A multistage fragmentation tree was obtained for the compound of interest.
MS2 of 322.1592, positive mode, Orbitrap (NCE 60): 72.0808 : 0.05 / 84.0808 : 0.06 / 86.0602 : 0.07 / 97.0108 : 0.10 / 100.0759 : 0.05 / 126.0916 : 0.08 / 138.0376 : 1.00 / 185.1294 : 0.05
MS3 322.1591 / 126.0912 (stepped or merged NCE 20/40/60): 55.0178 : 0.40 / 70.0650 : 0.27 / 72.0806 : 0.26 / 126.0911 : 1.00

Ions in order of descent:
C16H24N3O2S+, minus C9H12N2OS gives C7H12NO+
Adduct: [M+H]+
Formula: C16H23N3O2S
Smiles: O=C(C1CN(Cc2nc3c(s2)CCC3)CCO1)N1CCCC1
